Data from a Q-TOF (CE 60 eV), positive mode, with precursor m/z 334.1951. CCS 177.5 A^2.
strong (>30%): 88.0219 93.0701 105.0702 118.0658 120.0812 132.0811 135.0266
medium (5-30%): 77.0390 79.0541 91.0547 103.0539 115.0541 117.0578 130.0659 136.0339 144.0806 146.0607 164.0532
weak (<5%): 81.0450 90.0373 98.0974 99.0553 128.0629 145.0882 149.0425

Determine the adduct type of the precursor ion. [M+H]+. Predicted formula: C18H27N3OS. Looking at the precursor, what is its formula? C18H28N3OS+. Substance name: N-({2-[(2-methylpiperidin-1-yl)methyl]phenyl}methyl)-1,3-thiazolidine-4-carboxamide. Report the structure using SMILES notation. CC1CCCCN1Cc1ccccc1CNC(=O)C1CSCN1.
